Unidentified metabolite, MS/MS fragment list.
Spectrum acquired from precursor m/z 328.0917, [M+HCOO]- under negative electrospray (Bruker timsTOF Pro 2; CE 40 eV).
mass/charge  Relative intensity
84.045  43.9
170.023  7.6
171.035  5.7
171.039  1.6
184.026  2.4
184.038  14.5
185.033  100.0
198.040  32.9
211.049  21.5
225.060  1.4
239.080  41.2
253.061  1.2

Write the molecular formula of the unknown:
C13H12F3N3O
Q: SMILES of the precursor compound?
N#Cc1ccc(N2CCC(C(N)=O)C2)cc1C(F)(F)F
